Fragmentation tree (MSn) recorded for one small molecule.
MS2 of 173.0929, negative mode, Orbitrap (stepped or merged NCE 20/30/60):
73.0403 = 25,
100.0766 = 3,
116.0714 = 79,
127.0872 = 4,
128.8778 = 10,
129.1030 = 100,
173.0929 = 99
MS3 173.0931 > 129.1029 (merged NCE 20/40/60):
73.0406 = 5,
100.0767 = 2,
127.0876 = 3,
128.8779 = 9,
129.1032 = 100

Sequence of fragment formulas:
C7H13N2O3- -(CO2)-> C6H13N2O-
Adduct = [M-H]-
Formula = C7H14N2O3
Class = Amino acids, peptides, and analogues
Smiles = CC(C)C(NC(=O)CN)C(=O)O
Name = Glycyl-L-valine
